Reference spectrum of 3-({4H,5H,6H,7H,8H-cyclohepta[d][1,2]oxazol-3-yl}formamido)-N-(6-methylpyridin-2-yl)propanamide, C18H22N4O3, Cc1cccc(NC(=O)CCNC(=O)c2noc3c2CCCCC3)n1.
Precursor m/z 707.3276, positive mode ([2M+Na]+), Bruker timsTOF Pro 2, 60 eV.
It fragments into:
mz,intensity,formula
185.0672,6,
228.0743,3,C10H11N3NaO2+
257.0897,27,C12H14N2NaO3+
365.1587,100,C18H22N4NaO3+
Collision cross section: 255.3
